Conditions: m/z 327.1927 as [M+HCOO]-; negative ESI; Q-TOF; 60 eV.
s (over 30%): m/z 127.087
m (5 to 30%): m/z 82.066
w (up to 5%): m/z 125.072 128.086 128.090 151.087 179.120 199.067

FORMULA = C15H26N2O3
SMILES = C(=O)(NC1CC(C)(O)C1)C1CCCCN1C(=O)CCC
